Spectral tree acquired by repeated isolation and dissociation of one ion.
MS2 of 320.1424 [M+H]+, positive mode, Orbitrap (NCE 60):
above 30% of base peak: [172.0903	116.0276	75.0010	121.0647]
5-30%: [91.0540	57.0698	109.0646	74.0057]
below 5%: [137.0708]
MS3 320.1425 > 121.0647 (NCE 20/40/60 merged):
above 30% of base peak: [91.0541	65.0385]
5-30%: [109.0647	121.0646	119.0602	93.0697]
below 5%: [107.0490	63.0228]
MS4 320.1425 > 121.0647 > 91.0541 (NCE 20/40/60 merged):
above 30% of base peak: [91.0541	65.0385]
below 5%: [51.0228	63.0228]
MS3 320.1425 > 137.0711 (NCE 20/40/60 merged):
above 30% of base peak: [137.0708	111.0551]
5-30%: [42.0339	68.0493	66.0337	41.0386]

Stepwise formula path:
C16H22N3O2S+ -(C8H13N3OS)-> C8H9O+ -(CH2O)-> C7H7+
- State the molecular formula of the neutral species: C16H21N3O2S
- Which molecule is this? N-[5-(2,2-dimethylpropyl)-1,3,4-thiadiazol-2-yl]-2-(2-methoxyphenyl)acetamide
- Inferred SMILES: c1cccc(CC(=O)Nc2nnc(CC(C)(C)C)s2)c1OC
